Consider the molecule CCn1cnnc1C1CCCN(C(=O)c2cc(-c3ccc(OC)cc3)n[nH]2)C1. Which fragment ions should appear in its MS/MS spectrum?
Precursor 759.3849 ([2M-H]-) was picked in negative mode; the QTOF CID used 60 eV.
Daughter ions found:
<productMz>158.0509 216.0790 364.1773 379.1899</productMz>
<i>26 325 72 1000</i>
